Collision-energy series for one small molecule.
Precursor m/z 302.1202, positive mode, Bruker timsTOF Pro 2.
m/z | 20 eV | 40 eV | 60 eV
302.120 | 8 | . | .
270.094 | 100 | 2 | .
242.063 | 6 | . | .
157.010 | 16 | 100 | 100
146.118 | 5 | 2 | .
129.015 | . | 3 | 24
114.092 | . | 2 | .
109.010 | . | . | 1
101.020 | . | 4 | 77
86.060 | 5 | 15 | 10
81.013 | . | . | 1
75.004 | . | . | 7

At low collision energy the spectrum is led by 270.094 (C13H14F2NO3+); at high energy, 157.010 (C7H3F2O2+) takes over.
ADDUCT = [M+H]+
FORMULA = C14H17F2NO4
SMILES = COCCC1COCCN1C(=O)c1ccc(O)c(F)c1F
